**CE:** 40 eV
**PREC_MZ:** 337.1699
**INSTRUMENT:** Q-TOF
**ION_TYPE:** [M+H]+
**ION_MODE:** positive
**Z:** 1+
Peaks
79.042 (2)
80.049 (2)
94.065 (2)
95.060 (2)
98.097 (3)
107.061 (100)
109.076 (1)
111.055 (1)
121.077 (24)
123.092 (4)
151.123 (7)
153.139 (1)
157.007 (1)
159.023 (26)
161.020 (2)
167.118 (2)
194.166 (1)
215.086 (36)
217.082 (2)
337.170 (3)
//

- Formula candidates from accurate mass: C16H30ClO3P (+1.5 ppm), C16H24N4O2S (+1.9 ppm), C11H19F3N8O (-2.3 ppm), C11H25ClN8S (+4.4 ppm), C17H25N2O3P (+7.0 ppm); 43 CHNOPSFCl formulas within 10 ppm
- Chemical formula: C16H24N4O2S
- Fragment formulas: 215.086 C9H15N2O2S+; 151.123 C9H15N2+; 123.092 C7H11N2+; 121.077 C7H9N2+; 107.061 C6H7N2+
- Structure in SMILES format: CCN(c1ccncc1)S(=O)(=O)c1c(C)nn(CC(C)C)c1C
